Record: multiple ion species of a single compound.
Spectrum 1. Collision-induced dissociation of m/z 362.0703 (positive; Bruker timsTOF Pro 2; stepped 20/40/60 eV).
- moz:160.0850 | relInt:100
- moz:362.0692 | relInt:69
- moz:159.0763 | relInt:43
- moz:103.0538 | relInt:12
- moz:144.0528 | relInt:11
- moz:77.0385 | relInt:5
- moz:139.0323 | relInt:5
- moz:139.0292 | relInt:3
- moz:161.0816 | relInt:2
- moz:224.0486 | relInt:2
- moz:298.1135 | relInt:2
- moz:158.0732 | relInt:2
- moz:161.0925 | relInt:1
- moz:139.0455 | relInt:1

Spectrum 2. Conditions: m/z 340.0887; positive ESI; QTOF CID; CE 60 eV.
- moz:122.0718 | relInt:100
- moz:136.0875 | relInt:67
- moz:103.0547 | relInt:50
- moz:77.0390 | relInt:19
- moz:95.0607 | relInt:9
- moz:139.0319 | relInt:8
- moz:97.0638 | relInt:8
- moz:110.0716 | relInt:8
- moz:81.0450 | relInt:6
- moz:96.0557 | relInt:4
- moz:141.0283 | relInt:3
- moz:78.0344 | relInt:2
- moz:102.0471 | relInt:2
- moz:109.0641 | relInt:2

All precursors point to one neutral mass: 339.0811 from 362.0703 as [M+Na]+; 339.0814 from 340.0887 as [M+H]+.
{"formula": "C15H18ClN3O2S", "fragments": "from the [M+H]+ precursor, 136.0875 C7H10N3+; 122.0718 C6H8N3+; 110.0716 C5H8N3+; 103.0547 C8H7+; 77.0390 C6H5+", "smiles": "C1CC1n1c(C)nnc1CS(=O)(=O)C(C)c1ccccc1Cl"}
